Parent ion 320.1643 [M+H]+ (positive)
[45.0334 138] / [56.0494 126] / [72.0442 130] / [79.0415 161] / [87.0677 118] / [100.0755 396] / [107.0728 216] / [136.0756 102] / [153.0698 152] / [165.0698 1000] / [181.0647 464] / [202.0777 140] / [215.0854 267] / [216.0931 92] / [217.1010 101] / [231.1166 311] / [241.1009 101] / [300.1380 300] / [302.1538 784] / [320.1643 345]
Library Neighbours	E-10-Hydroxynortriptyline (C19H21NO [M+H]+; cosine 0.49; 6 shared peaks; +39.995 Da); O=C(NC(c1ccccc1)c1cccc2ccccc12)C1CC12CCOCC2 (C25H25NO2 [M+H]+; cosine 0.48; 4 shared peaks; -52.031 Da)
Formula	C21H21NO2
Fragments	302.1538 C21H20NO+; 181.0647 C13H9O+; 165.0698 C13H9+
Instrument	Orbitrap ID-X
Collision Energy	stepped or merged NCE 20/30/60
